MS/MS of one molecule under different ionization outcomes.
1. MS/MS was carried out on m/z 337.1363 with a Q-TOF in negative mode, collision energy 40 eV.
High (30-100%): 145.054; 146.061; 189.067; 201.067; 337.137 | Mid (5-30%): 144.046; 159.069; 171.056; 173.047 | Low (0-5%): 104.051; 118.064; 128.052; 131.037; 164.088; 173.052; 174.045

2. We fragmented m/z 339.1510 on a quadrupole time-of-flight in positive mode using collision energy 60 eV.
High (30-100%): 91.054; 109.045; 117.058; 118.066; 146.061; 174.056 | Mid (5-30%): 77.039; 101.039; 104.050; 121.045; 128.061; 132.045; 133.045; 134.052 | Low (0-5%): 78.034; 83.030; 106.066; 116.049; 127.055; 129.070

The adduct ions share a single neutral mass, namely 338.1436 from 337.1363 as [M-H]-; 338.1437 from 339.1510 as [M+H]+.
FORMULA: C20H19FN2O2
FRAGMENTS: from the [M-H]- precursor, 201.067 C11H9N2O2-, 189.067 C10H9N2O2-, 146.061 C9H8NO-, 145.054 C9H7NO-, 144.046 C9H6NO-
SMILES: O=C1CCc2cc(C(=O)NCC3(c4cccc(F)c4)CC3)ccc2N1
